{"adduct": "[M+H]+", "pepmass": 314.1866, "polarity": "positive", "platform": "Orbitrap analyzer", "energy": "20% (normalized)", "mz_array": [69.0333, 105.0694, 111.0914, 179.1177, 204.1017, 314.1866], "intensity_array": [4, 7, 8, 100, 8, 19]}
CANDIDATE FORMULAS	C18H23N3O2 (+0.9 ppm), C12H29Cl2N5 (-2.2 ppm), C8H21F2N9O2 (+2.2 ppm); 14 CHNOPSFCl formulas within 5 ppm
FORMULA	C18H23N3O2
PRECURSOR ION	C18H24N3O2+
SMILES	O=C(C)c1ccc(NC(=O)C(C)Cn2nc(C)c(C)c2C)cc1
